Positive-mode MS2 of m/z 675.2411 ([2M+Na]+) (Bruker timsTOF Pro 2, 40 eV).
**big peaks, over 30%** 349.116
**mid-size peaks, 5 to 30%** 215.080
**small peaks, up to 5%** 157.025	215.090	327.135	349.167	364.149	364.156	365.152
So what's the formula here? C18H18N2O4
Fragmentation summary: 349.116 C18H18N2NaO4+, 215.080 C10H12N2NaO2+
Substructures: amide, phenol, carbamate, benzene ring
2D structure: Cc1ccc(C(=O)NCc2cccc(N3CCOC3=O)c2)c(O)c1
